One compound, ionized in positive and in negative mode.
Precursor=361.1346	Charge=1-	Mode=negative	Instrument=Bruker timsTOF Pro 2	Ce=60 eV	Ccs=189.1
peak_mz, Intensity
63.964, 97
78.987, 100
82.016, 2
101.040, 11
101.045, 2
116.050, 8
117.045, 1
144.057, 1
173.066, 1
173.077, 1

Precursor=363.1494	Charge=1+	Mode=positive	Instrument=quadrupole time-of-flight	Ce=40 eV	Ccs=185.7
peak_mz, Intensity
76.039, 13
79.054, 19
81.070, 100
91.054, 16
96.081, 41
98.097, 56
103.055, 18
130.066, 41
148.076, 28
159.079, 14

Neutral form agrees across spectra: 362.1419 from 361.1346 as [M-H]-; 362.1421 from 363.1494 as [M+H]+.
1. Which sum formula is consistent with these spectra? C17H22N4O3S
2. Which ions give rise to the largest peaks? from the [M+H]+ precursor, 98.097 C6H12N+, 96.081 C6H10N+, 81.070 C6H9+, 79.054 C6H7+
3. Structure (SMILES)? CS(=O)(=O)C1CCCCC1NC(=O)Cn1cc(-c2ccccc2)nn1
